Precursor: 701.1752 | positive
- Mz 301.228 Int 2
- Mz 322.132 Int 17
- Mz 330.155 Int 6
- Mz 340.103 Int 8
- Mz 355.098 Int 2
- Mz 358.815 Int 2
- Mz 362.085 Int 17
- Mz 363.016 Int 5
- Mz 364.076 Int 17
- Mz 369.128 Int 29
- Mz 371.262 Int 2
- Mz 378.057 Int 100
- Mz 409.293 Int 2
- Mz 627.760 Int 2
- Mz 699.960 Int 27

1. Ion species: [2M+Na]+
2. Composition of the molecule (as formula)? C17H11F2N5O
3. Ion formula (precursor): C34H22F4N10NaO2+
4. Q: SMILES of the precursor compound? O=c1c2cnn(-c3ccccc3)c2nnn1Cc1ccc(F)cc1F
5. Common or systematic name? 3-[(2,4-difluorophenyl)methyl]-7-phenyl-3H,4H,7H-pyrazolo[3,4-d][1,2,3]triazin-4-one
6. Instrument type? Bruker timsTOF Pro 2
7. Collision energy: 20 eV
8. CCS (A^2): 261.2
